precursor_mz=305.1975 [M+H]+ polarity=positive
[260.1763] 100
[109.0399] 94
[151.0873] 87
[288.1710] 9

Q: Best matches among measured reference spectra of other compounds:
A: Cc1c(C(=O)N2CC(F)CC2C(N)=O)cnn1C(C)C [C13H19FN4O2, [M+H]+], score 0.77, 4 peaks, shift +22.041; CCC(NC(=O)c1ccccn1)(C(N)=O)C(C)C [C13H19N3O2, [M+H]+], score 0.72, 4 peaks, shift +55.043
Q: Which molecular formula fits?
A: C16H24N4O2
Q: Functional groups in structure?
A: amide, pyrrolidine, pyrazole
Q: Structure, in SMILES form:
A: C1CCC2C1CN(C(=O)c1cc(C)n(C(C)C)n1)C2C(N)=O
Q: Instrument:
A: Bruker timsTOF Pro 2
Q: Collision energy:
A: 20/40/60 eV combined
Q: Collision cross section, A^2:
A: 173.8
